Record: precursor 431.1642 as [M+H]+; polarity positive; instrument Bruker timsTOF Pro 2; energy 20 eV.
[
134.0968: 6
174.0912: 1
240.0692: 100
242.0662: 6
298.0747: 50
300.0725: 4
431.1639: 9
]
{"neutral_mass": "430.1562", "candidate_formulas": "C17H25Cl2FN8 (+1.4 ppm), C22H26N2O5S (+1.6 ppm), C28H21F3O (+5.8 ppm); 200 CHNOPSFCl formulas within 10 ppm", "formula": "C22H26N2O5S", "precursor_ion": "C22H27N2O5S+", "fragments": "298.0747 C13H16NO5S+; 240.0692 C11H14NO3S+; 134.0968 C9H12N+", "smiles": "CCN(CC)S(=O)(=O)c1ccc(C(=O)OCC(=O)N2CCCc3ccccc32)cc1"}
